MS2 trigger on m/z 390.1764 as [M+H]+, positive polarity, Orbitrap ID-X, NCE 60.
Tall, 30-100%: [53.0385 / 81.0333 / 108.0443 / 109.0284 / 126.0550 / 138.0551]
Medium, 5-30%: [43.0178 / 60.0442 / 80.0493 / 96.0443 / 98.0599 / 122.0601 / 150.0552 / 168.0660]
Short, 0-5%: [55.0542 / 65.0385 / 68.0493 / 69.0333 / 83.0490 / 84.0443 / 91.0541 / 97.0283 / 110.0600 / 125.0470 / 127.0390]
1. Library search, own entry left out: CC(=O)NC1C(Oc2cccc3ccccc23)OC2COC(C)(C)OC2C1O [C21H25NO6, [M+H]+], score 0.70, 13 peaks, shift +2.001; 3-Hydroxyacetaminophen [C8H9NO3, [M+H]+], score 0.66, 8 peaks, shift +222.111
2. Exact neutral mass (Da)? 389.1686
3. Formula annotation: C17H27NO9
4. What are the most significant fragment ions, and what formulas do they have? 138.0551 C7H8NO2+, 126.0550 C6H8NO2+, 109.0284 C6H5O2+, 108.0443 C6H6NO+, 81.0333 C5H5O+
5. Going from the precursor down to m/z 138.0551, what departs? C10H20O7
6. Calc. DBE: 5
7. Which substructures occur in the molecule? ester; amide
8. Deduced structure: O(CC1OC(OC(C)C)C(NC(C)=O)C(OC(C)=O)C1OC(C)=O)C(C)=O
